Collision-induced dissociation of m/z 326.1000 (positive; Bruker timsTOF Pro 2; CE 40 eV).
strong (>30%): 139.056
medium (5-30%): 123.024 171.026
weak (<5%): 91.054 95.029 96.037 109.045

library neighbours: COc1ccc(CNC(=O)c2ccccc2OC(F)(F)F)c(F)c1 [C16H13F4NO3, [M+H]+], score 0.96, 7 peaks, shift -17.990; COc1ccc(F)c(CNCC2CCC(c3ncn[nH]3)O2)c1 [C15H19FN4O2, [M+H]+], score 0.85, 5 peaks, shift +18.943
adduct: [M+H]+
candidate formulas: C16H14F3NO3 (+0.4 ppm), C9H14F3N7OS (-1.7 ppm), C11H17F6NOS (-2.4 ppm), C11H21ClN3O4P (-9.5 ppm); 62 CHNOPSFCl formulas within 10 ppm
formula: C16H14F3NO3
fragments: 171.026 C8H5F2O2+; 139.056 C8H8FO+; 123.024 C7H4FO+; 109.045 C7H6F+
diagnostic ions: 109.045 = fluorobenzyl
smiles: C(NC(=O)c1ccccc1OC(F)F)c1ccc(OC)cc1F
